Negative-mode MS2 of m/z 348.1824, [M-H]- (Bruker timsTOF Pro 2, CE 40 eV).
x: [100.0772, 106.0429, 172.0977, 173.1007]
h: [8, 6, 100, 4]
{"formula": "C19H27NO5", "name": "3-[N-(oxan-4-yl)-2-[2-(propan-2-yloxy)phenyl]acetamido]propanoic acid", "smiles": "CC(C)Oc1ccccc1CC(=O)N(CCC(=O)O)C1CCOCC1"}
